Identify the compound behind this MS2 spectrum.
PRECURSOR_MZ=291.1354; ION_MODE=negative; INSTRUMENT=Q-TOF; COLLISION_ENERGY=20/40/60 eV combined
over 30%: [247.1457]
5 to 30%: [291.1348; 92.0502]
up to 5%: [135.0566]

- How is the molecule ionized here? [M-H]-
- What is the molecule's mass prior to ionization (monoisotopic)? 292.1423
- What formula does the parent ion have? C15H19N2O4-
- Major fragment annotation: 247.1457 C14H19N2O2-; 135.0566 C7H7N2O-; 92.0502 C6H6N-
- Composition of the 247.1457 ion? C14H19N2O2-
- Which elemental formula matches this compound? C15H20N2O4
- What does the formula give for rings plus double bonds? 7
- Structure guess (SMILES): CCC1(NC(=O)c2ccc(C(=O)O)c(C)n2)CCOCC1
- What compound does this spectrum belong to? 6-[(4-ethyloxan-4-yl)carbamoyl]-2-methylpyridine-3-carboxylic acid
